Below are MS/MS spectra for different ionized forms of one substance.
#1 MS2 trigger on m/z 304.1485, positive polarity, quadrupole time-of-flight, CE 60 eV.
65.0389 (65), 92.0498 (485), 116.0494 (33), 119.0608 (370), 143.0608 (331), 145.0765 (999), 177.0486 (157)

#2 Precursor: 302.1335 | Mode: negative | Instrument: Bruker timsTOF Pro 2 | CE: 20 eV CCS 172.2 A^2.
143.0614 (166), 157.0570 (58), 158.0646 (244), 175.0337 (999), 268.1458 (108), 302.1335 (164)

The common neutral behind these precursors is 303.1412 from 304.1485 as [M+H]+; 303.1408 from 302.1335 as [M-H]-.
What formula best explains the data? C16H21N3OS
Fragment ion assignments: from the [M-H]- precursor, 175.0337 C9H7N2S-, 158.0646 C7H12NOS-, 157.0570 C7H11NOS-, 143.0614 C9H7N2-
Best-matching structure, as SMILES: CC(SCC(=O)NC1CCCC1)c1nc2ccccc2[nH]1
